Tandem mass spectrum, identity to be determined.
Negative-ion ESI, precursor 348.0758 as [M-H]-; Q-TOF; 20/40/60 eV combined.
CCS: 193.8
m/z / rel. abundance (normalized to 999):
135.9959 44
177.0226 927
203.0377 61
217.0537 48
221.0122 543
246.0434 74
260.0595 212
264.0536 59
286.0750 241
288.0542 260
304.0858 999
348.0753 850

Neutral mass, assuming [M-H]-: 348.0758 + 1.0073 = 349.0831 Da.
101 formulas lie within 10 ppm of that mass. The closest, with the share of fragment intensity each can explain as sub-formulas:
C16H16ClN3O4 +0.4 ppm, 100%
C15H16N3O5P +0.9 ppm, 100%
C14H12FN5O5 +2.4 ppm, 100%
C10H17ClN7O3P +3.4 ppm, 100%
Explained-intensity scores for C16H16ClN3O4 and C15H16N3O5P are indistinguishable; the molecular formula is C16H16ClN3O4 (+0.4 ppm, RDBE 10).
MS2 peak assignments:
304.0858 C15H15ClN3O2-, loss of carbon dioxide (CO2)
288.0542 C14H11ClN3O2-, loss of acetic acid (C2H4O2)
286.0750 C15H13ClN3O-, loss of CH2O3
264.0536 C12H11ClN3O2-, loss of C4H4O2
260.0595 C13H11ClN3O-, loss of C3H4O3
246.0434 C12H9ClN3O-, loss of C4H6O3
177.0226 C9H6ClN2-, loss of C7H9NO4
The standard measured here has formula C16H16ClN3O4 and structure O=C(O)CC1CN(C(=O)c2cc(-c3ccc(Cl)cc3)n[nH]2)CCO1.
Caveat: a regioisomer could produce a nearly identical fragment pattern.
